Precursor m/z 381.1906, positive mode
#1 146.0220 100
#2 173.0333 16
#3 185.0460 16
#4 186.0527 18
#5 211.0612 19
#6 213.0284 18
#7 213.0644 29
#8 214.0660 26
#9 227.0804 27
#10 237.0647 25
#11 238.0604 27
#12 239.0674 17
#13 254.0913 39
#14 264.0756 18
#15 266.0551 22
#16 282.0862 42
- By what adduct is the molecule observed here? [M+H]+
- Neutral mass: 380.1824
- Formula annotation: C19H23F3N4O
- What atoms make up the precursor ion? C19H24F3N4O+
- Write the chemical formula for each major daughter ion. 282.0862 C13H11F3N3O+, 266.0551 C12H7F3N3O+, 264.0756 C13H9F3N3+, 254.0913 C12H11F3N3+, 238.0604 C11H7F3N3+, 237.0647 C12H8F3N2+, 146.0220 C6H3F3N+
- In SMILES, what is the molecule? n1cc(C(=O)N2CCCCC2C)c(C(C)C)n1-c1ccc(C(F)(F)F)cn1
- MS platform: Bruker timsTOF Pro 2
- Which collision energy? 60 eV
- Collision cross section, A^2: 189.7
